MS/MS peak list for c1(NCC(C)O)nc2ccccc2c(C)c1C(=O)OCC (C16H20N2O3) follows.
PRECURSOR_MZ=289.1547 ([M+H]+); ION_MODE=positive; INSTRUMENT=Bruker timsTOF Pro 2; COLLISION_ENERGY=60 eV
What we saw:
strong (>30%): 115.0546 116.0515 142.0655 140.0498
medium (5-30%): 183.0919 143.0728 168.0693 181.0772
Collision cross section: 166.7
